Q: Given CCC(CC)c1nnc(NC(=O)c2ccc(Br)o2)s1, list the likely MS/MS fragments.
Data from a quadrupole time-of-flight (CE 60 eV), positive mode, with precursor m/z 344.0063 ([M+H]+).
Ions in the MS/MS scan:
strong (>30%): 116.9335 [C3H2Br+] 172.9236 [C5H2BrO2+]
medium (5-30%): 66.0102 154.0058 301.9419
Collision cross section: 171.8
